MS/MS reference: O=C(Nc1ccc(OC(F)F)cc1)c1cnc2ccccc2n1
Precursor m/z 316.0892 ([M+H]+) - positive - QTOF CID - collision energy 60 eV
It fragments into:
| Peak | m/z | Height | annotation |
| --- | --- | --- | --- |
| 1 | 75.0228 | 11 | C6H3+ |
| 2 | 77.0387 | 34 | C6H5+ |
| 3 | 92.0495 | 5 | C6H6N+ |
| 4 | 102.0340 | 100 | C7H4N+ |
| 5 | 104.0494 | 24 | C7H6N+ |
| 6 | 108.0446 | 6 | C6H6NO+ |
| 7 | 119.0605 | 9 |  |
| 8 | 129.0451 | 67 | C8H5N2+ |
| 9 | 130.0489 | 41 |  |
| 10 | 131.0603 | 25 | C8H7N2+ |
| 11 | 166.0651 | 4 |  |
| 12 | 192.0690 | 5 |  |
| 13 | 193.0746 | 6 |  |
| 14 | 219.0787 | 5 |  |
| 15 | 220.0873 | 17 | C14H10N3+ |
| 16 | 221.0845 | 9 |  |
